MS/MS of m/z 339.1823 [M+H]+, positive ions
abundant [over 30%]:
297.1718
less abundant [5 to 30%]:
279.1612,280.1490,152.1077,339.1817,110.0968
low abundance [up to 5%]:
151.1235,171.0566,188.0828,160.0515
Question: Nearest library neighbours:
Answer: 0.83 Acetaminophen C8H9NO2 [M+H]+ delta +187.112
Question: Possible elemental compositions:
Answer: C19H22N4O2 (+2.2 ppm), C9H23FN10OS (-3.2 ppm), C18H27ClN2O2 (-3.2 ppm), C16H26N4O2S (-7.8 ppm), C17H21F3N4 (+9.4 ppm); 38 CHNOPSFCl formulas within 10 ppm
Question: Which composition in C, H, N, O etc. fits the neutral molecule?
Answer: C19H22N4O2
Question: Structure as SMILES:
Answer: N1(C(C)=O)CCCC1C1(NC(=O)c2cc(-c3ccccc3)[nH]n2)CC1
Question: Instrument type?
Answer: Bruker timsTOF Pro 2
Question: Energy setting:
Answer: 20 eV
Question: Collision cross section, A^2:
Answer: 185.7
